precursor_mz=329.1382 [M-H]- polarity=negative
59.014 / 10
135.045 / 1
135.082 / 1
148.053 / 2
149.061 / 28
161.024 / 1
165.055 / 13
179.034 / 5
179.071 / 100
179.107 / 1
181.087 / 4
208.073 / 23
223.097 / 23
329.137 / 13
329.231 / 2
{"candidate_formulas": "C12H25ClF2N4S (-0.5 ppm), C12H27O8P (+3.4 ppm), C19H22O5 (-3.8 ppm), C10H24FN4O5P (-4.1 ppm), C11H24ClFN4O4 (-4.6 ppm); 26 CHNOPSFCl formulas within 5 ppm", "formula": "C19H22O5", "fragments": "223.097 C12H15O4-, 208.073 C11H12O4-, 179.071 C10H11O3-, 165.055 C9H9O3-, 149.061 C9H9O2-", "np_class": "Shikimates and Phenylpropanoids > Diarylheptanoids", "smiles": "COc1cc(CCCOC(=O)CCc2ccc(O)cc2)ccc1O", "name": "3-(4-hydroxy-3-methoxyphenyl)propyl 3-(4-hydroxyphenyl)propanoate", "reported_from": "Dendrobium plicatile", "instrument": "Orbitrap ID-X", "collision_energy": "NCE 30%"}
